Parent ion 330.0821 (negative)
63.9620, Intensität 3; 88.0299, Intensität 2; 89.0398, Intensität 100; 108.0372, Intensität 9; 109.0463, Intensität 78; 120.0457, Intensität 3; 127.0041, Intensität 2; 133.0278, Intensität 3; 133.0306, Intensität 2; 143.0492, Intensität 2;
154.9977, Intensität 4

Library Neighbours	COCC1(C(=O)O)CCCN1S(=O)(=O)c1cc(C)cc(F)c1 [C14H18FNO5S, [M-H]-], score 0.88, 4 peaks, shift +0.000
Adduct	[M-H]-
Neutral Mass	331.0890
Formula	C14H18FNO5S
Precursor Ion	C14H17FNO5S-
Fragments	154.9977 C7H4FOS-, 120.0457 C7H6NO-, 109.0463 C7H6F-, 108.0372 C7H5F-, 89.0398 C7H5-
Name	1-(2-fluoro-3-methylbenzenesulfonyl)-2-(methoxymethyl)pyrrolidine-2-carboxylic acid
Smiles	COCC1(C(=O)O)CCCN1S(=O)(=O)c1cccc(C)c1F
Instrument	Bruker timsTOF Pro 2
Collision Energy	60 eV
Ccs	166.2
